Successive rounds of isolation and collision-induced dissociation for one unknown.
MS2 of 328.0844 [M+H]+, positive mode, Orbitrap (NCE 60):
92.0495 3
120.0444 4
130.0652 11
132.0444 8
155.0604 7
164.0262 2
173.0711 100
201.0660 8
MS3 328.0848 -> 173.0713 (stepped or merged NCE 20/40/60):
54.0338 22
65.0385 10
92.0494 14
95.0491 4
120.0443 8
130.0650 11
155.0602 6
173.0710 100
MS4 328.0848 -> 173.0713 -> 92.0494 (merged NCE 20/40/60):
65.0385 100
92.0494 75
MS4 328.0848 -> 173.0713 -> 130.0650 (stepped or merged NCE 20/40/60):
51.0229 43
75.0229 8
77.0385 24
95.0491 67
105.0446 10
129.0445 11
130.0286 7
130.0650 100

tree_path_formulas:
C17H15ClN3O2+ -(C7H6ClNO)-> C10H9N2O+ -(C4H3NO)-> C6H6N+
C17H15ClN3O2+ -(C7H6ClNO)-> C10H9N2O+ -(CHNO)-> C9H8N+
{"formula": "C17H14ClN3O2", "smiles": "O=C(CCc1nc(=O)c2ccccc2[nH]1)Nc1cccc(Cl)c1"}
